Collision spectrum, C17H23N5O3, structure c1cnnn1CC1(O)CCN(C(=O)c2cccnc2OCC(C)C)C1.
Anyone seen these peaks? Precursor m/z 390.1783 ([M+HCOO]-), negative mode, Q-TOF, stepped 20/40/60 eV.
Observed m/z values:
mz = { 68.025, 103.029, 111.057, 133.040, 145.040, 159.055, 187.051, 253.092, 261.124, 298.156, 344.173, 390.177 };
intensity = { 26, 6, 5, 37, 3, 19, 66, 3, 100, 3, 45, 47 };
label = ["C2H2N3-", "C6H3N2-", "C5H7N2O-", "C7H5N2O-", "C8H5N2O-", "C9H7N2O-", "C10H7N2O2-", "", "C14H17N2O3-", "", "C17H22N5O3-", ""]
